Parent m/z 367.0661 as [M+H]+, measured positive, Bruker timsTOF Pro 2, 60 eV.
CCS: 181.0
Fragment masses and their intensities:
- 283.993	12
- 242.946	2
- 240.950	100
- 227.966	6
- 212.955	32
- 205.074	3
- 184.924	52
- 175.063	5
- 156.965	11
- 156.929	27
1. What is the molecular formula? C16H19BrN2O3
2. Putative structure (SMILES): O=C(NCCN1CC=CCC1)c1cc(Br)c2c(c1)OCCO2
3. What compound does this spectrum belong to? 8-bromo-N-[2-(1,2,3,6-tetrahydropyridin-1-yl)ethyl]-2,3-dihydro-1,4-benzodioxine-6-carboxamide
